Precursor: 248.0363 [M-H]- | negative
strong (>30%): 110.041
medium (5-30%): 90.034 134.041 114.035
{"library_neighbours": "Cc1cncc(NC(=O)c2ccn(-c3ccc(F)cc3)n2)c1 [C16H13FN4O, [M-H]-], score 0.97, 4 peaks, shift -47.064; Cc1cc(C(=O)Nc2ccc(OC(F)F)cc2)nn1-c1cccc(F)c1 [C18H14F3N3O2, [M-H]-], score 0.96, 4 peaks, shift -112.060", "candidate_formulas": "C12H8FNO4 (-0.6 ppm), C6H9FN5O3P (+3.5 ppm), C6H13ClFNO6 (+8.2 ppm), C10H16ClNS2 (+9.3 ppm); 27 CHNOPSFCl formulas within 10 ppm", "formula": "C12H8FNO4", "rdbe": "9", "smiles": "O=C(O)c1coc(C(=O)Nc2cccc(F)c2)c1", "instrument": "Bruker timsTOF Pro 2", "collision_energy": "60 eV", "ccs": "157.9"}
